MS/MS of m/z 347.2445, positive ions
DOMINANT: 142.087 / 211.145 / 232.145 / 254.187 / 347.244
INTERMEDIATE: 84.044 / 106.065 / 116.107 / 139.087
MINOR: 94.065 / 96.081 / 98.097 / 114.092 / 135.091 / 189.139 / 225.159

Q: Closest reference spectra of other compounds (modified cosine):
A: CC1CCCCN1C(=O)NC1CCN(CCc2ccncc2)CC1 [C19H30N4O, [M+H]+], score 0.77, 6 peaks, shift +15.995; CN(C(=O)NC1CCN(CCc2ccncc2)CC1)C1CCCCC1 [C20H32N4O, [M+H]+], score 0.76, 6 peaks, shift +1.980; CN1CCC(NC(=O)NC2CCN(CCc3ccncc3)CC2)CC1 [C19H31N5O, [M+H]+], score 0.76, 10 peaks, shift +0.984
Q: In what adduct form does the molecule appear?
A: [M+H]+
Q: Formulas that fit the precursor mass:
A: C12H30N10S (-1.0 ppm), C19H30N4O2 (+1.0 ppm), C18H34O6 (+4.9 ppm), C12H27FN10O (+5.5 ppm), C15H26N10 (+8.8 ppm); 16 CHNOPSFCl formulas within 10 ppm
Q: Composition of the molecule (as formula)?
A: C19H30N4O2
Q: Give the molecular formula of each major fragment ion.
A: 254.187 C13H24N3O2+; 232.145 C13H18N3O+; 142.087 C7H12NO2+
Q: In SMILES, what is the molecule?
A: CC1CN(C(=O)NC2CCN(CCc3ccncc3)CC2)CC(C)O1
Q: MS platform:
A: Bruker timsTOF Pro 2
Q: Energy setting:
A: 20/40/60 eV combined
Q: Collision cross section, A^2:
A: 184.3
